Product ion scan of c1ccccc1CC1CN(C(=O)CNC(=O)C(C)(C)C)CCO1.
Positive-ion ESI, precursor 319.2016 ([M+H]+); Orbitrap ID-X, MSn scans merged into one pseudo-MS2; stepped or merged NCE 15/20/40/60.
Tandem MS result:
strong (>30%): 91.0541 [C7H7+] 178.1226 [C11H16NO+]
medium (5-30%): 56.0494 [C3H6N+] 57.0697 [C4H9+] 65.0385 [C5H5+] 74.0599 [C3H8NO+] 115.0542 [C9H7+] 117.0698 [C9H9+] 142.0860 [C7H12NO2+]
weak (<5%): 45.0335 [C2H5O+] 63.0229 89.0385 [C7H5+] 114.0911 [C6H12NO+]
